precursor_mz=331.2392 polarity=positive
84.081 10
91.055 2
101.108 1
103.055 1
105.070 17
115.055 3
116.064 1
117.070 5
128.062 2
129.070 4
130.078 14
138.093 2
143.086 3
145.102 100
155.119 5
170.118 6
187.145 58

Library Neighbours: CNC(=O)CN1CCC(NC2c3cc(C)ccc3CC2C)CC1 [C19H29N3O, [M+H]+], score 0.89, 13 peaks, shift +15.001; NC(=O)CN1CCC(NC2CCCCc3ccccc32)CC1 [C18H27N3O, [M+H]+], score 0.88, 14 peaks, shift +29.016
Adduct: [M+H]+
Formula: C20H30N2O2
Precursor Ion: C20H31N2O2+
Smiles: COCCC(=O)N1CCC(NC2c3cc(C)ccc3CC2C)CC1
Name: 1-{4-[(2,6-dimethyl-2,3-dihydro-1H-inden-1-yl)amino]piperidin-1-yl}-3-methoxypropan-1-one
Instrument: Bruker timsTOF Pro 2
Collision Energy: 20/40/60 eV combined
